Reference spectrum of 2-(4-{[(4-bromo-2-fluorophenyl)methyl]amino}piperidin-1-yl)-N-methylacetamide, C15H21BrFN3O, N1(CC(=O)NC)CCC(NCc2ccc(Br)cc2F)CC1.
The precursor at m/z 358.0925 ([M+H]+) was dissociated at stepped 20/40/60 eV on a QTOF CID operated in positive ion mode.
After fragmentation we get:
81.0575 [7](C5H7N+) 84.0800 [4](C5H10N+)
96.0814 [46](C6H10N+) 101.0715 [9](C4H9N2O+)
108.0380 [3](C7H5F+) 155.1193 [67](C8H15N2O+)
184.1465 [5](C9H18N3O+) 186.9550 [12](C7H5BrF+)
358.0928 [100](C15H22BrFN3O+)
Ion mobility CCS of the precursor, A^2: 180.8
